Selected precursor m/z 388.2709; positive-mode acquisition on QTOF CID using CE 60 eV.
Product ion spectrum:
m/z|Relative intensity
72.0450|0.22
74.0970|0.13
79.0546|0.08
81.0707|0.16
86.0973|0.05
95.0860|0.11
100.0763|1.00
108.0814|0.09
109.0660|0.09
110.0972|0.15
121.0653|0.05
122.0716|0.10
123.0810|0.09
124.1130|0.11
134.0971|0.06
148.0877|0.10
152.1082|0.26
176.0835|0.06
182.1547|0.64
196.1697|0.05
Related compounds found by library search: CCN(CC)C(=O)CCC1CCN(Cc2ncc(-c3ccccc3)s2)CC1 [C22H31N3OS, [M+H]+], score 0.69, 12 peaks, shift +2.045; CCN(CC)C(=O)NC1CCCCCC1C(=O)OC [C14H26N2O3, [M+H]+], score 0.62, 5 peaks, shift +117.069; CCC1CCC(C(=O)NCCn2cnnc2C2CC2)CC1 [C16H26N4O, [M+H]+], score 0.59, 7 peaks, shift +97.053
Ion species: [M+H]+
Uncharged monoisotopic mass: 387.2634
What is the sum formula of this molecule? C21H33N5O2
Annotate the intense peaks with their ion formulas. 182.1547 C11H20NO+, 152.1082 C9H14NO+, 124.1130 C8H14N+, 110.0972 C7H12N+, 100.0763 C5H10NO+, 81.0707 C6H9+, 74.0970 C4H12N+, 72.0450 C3H6NO+
Hydrogen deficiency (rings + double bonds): 8
What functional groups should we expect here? amide, tertiary amine, piperidine, pyrazole
Tentative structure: CCN(CC)C(=O)CCC1CCN(Cc2cc(-c3cnn(C)c3C)no2)CC1
